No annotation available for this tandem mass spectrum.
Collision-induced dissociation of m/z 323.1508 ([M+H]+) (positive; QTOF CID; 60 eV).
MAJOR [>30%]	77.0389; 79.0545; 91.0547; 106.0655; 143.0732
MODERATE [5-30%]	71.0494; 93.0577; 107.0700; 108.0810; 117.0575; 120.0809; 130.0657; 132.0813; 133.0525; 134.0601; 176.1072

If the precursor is [M+H]+, then M = 323.1508 - 1.0073 = 322.1435 Da.
There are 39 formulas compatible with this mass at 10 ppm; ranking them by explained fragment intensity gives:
C9H20FN8O2P +1.4 ppm, 100%
C18H18N4O2 +1.7 ppm, 100%
C15H19FN4O3 -1.8 ppm, 100%
C16H23N2O3P -3.4 ppm, 100%
C15H22N4O2S -8.8 ppm, 100%
Candidate C18H18N4O2 preferred (+1.7 ppm, RDBE 12); candidates such as C15H19FN4O3 achieve the same coverage only with more heteroatom kinds.
Candidate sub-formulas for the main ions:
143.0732 C10H9N+, loss of C8H10N3O2
134.0601 C8H8NO+, loss of C10H11N3O
130.0657 C9H8N+, loss of C9H11N3O2
120.0809 C8H10N+, loss of C10H9N3O2
108.0810 C7H10N+, loss of C11H9N3O2
106.0655 C7H8N+, loss of C11H11N3O2
91.0547 C7H7+, loss of C11H12N4O2; benzyl/tropylium
79.0545 C6H7+, loss of C12H12N4O2
77.0389 C6H5+, loss of C12H14N4O2; phenyl
Substructure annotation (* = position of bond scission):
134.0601 *Cc1cccc(NC(*)=O)c1
91.0547 *Cc1cccc(*)c1
79.0545 *c1cccc(*)c1
77.0389 *c1cccc(*)c1
Pretty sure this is N#Cc1ccc(NCc2cccc(NC(=O)C3CCCO3)c2)nc1 - formula checks out as C18H18N4O2.
